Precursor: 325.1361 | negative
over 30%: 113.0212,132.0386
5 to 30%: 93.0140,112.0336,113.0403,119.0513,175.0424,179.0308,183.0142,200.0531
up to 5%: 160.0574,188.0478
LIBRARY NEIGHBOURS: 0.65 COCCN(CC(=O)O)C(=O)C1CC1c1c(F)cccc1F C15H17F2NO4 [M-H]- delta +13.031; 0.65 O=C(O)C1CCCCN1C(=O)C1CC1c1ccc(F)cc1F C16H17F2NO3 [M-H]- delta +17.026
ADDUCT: [M-H]-
CANDIDATE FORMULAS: C19H19FN2O2 (+1.0 ppm), C16H20F2N2O3 (-2.5 ppm), C16H23ClF4 (+2.9 ppm), C13H21F3N2O4 (-6.0 ppm), C17H18F4N2 (+8.5 ppm); 41 CHNOPSFCl formulas within 10 ppm
FORMULA: C16H20F2N2O3
FRAGMENTS: 132.0386 C9H5F-, 113.0212 C6H3F2-, 93.0140 C6H2F-
SMILES: CN(C)CCN(CC(=O)O)C(=O)C1CC1c1cccc(F)c1F
NAME: 2-{1-[2-(2,3-difluorophenyl)cyclopropyl]-N-[2-(dimethylamino)ethyl]formamido}acetic acid
INSTRUMENT: Bruker timsTOF Pro 2
COLLISION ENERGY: 60 eV
CCS: 188.9
